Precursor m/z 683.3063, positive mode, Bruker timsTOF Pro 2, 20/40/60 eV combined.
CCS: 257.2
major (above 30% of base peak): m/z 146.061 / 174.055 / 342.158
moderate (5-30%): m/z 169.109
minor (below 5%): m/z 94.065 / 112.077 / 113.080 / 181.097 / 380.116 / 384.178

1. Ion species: [2M+H]+
2. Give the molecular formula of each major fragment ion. 342.158 C17H20N5O3+; 174.055 C10H8NO2+; 169.109 C7H13N4O+; 146.061 C9H8NO+
3. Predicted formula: C17H19N5O3
4. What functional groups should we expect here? amide; lactam; methoxy; benzene ring; pyrrolidine
5. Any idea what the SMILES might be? [nH]1cc(C2CN(C(=O)CN3Cc4ccccc4C3=O)CC2OC)nn1
6. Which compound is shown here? 2-{2-[(3S,4S)-3-methoxy-4-(1H-1,2,3-triazol-4-yl)pyrrolidin-1-yl]-2-oxoethyl}-2,3-dihydro-1H-isoindol-1-one
